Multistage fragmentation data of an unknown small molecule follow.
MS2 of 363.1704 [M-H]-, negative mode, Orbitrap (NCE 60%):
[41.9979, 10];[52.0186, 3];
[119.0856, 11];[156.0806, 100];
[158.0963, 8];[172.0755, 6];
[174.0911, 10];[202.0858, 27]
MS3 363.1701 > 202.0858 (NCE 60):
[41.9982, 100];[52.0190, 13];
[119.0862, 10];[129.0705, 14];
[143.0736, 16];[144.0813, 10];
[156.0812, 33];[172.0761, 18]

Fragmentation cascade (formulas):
C22H23N2O3- -(C10H11NO)-> C12H12NO2-
- what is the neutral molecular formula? C22H24N2O3
- Proposed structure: O=C(OC)C(Cc1c[nH]c2ccccc12)NC(=O)c1c(C)cc(C)cc1C
